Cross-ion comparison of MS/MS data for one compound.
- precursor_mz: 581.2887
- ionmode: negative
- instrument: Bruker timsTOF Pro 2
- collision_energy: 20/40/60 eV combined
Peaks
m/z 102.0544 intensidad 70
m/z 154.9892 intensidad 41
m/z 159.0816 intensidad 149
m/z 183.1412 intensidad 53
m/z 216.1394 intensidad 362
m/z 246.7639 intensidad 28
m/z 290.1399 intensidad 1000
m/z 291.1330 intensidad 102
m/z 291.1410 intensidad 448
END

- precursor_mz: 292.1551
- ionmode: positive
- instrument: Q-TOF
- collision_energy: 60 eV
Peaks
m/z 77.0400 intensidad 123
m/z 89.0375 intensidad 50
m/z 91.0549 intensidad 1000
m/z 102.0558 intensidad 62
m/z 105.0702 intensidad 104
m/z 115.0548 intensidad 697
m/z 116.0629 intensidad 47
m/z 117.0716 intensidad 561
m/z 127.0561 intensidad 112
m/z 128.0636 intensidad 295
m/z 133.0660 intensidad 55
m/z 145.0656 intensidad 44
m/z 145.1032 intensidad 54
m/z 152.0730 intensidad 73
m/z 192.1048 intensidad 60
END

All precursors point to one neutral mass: 291.1480 from 581.2887 as [2M-H]-, 291.1478 from 292.1551 as [M+H]+.
1. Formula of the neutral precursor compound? C16H21NO4
2. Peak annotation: from the [2M-H]- precursor, 290.1399 C16H20NO4-, 216.1394 C14H18NO-, 159.0816 C11H11O-, 102.0544 C4H8NO2-
3. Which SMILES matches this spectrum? CCN(CC(=O)O)C(=O)C1CCCOC1c1ccccc1
